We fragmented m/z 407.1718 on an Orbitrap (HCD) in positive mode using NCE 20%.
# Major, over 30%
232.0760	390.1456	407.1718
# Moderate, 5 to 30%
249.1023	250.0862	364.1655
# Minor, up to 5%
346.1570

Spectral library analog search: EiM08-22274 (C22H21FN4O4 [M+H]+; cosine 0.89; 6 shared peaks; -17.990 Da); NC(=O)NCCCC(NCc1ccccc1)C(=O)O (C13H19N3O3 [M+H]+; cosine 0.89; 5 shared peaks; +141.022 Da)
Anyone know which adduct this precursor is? [M+H]+
State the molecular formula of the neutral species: C22H22N4O4
Key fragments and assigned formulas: 390.1456 C22H20N3O4+, 364.1655 C21H22N3O3+, 346.1570 C21H20N3O2+, 249.1023 C16H13N2O+, 232.0760 C16H10NO+
What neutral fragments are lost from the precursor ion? H3N (ammonia) to 390.1456; CHNO (isocyanic acid) to 364.1655
IHD? 14
Propose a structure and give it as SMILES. NC(=O)NCCCC(NC(=O)c1cc(-c2ccccc2)nc2ccccc12)C(=O)O
Can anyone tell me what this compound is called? EiM08-12208
